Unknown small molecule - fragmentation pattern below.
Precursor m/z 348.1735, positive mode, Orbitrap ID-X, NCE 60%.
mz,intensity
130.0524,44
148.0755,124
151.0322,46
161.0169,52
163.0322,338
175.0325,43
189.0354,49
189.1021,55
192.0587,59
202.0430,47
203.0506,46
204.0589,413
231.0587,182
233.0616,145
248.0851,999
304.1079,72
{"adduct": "[M+H]+", "neutral_mass": "347.1667", "precursor_ion": "C18H26N3O2S+", "fragments": "248.0851 C12H14N3OS+; 231.0587 C12H11N2OS+; 204.0589 C10H10N3S+; 192.0587 C9H10N3S+; 189.1021 C11H13N2O+", "formula": "C18H25N3O2S", "rdbe": "8", "groups": "aniline nitrogen; nitrile; thioether; pyridine; morpholine", "smiles": "CC(C)Sc1nc(N2CCOCC2)c2c(c1C#N)CC(C)(C)OC2"}
